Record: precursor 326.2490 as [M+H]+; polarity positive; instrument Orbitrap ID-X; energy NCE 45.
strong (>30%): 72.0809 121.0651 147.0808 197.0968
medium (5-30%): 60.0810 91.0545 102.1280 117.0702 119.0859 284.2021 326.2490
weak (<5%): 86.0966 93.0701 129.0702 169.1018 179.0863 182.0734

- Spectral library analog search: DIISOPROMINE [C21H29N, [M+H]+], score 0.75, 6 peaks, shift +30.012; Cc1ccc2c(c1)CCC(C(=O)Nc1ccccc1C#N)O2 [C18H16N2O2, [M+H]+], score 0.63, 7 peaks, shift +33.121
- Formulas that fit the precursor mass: C19H32FNO2 (0.0 ppm), C16H33F2NO3 (-3.5 ppm), C22H31NO (+3.6 ppm); 6 CHNOPSFCl formulas within 5 ppm
- Which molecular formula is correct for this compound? C22H31NO
- Which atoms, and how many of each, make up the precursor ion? C22H32NO+
- Label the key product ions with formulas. 197.0968 C14H13O+; 147.0808 C10H11O+; 121.0651 C8H9O+; 117.0702 C9H9+; 72.0809 C4H10N+
- Which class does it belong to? Diphenylmethanes
- Substructure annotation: phenol; tertiary amine; benzene ring
- What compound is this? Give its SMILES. Cc1ccc(O)c(C(CCN(C(C)C)C(C)C)c2ccccc2)c1
- Best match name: tolterodine
